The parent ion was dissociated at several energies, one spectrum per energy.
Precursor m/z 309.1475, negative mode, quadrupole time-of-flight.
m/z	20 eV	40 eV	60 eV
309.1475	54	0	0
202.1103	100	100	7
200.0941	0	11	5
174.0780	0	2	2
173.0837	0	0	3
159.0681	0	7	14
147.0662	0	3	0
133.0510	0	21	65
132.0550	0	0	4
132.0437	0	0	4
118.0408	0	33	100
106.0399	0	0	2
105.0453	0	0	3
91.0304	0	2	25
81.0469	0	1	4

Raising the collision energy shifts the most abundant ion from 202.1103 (C10H12N5-) to 118.0408 (C6H4N3-).
Q: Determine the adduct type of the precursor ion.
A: [M-H]-
Q: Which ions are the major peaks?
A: 202.1103 C10H12N5-; 200.0941 C10H10N5-; 159.0681 C8H7N4-; 133.0510 C6H5N4-; 118.0408 C6H4N3-; 91.0304 C5H3N2-
Q: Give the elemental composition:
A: C16H18N6O
Q: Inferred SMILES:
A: c1cc2nccn2nc1NC1CCN(C(=O)c2cc[nH]c2C)C1
